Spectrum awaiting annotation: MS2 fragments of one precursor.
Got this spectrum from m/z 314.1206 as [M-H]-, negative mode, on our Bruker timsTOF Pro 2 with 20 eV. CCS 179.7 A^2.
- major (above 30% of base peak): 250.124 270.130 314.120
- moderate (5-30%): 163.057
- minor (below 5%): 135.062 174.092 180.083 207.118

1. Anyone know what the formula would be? C18H18FNO3
2. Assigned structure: CC(Cc1cccc(F)c1)C(=O)NCc1ccc(C(=O)O)cc1
3. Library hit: 4-({2-[(3-fluorophenyl)methyl]propanamido}methyl)benzoic acid
